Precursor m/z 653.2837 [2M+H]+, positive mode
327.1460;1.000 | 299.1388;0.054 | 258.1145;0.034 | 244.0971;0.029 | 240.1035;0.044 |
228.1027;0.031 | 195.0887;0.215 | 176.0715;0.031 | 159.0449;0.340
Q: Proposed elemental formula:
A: C17H18N4O3
Q: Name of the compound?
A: 1-(3-methyl-1-benzofuran-2-carbonyl)-3-[(1H-1,2,3-triazol-1-yl)methyl]pyrrolidin-3-ol
Q: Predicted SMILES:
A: Cc1c(C(=O)N2CCC(O)(Cn3ccnn3)C2)oc2ccccc12
Q: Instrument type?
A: Bruker timsTOF Pro 2
Q: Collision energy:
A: 40 eV
Q: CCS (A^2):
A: 232.3
